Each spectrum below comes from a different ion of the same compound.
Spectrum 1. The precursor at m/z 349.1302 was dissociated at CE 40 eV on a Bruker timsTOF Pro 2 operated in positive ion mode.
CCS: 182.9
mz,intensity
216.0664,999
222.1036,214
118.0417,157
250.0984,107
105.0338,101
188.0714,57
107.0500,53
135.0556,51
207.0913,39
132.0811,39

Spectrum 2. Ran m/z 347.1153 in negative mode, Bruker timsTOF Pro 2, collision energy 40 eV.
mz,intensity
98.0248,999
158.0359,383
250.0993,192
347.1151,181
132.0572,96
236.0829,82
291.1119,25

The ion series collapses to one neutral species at 348.1229 from 349.1302 as [M+H]+, 348.1226 from 347.1153 as [M-H]-.
{"formula": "C19H16N4O3", "fragments": "from the [M+H]+ precursor, 250.0984 C15H12N3O+, 222.1036 C14H12N3+, 216.0664 C12H10NO3+, 188.0714 C11H10NO2+, 105.0338 C7H5O+", "smiles": "c1ccc(NC(=O)c2ccc(CN3C(=O)CCC3=O)cc2)c2[nH]ncc12"}
